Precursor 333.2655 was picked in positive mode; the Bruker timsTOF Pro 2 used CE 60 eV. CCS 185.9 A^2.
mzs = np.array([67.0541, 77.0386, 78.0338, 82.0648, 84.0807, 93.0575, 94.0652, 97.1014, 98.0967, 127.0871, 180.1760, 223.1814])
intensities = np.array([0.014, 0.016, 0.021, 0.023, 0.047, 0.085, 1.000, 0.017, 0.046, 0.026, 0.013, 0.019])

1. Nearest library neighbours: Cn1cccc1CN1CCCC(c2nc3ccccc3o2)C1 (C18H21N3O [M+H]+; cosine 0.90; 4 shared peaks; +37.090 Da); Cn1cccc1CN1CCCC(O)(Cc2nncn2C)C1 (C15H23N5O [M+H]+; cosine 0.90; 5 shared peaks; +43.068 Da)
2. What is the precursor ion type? [M+H]+
3. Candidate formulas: C16H33FN4O2 (-1.6 ppm), C19H32N4O (+1.8 ppm), C17H37N2O2P (-3.1 ppm), C18H37ClN2O (-3.7 ppm); 9 CHNOPSFCl formulas within 10 ppm
4. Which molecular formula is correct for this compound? C19H32N4O
5. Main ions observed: 94.0652 C6H8N+; 93.0575 C6H7N+; 84.0807 C5H10N+
6. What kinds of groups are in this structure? tertiary amine, urea, piperidine
7. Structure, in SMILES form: Cn1cccc1CNC(=O)NC1CCN(CC2CCCCC2)CC1
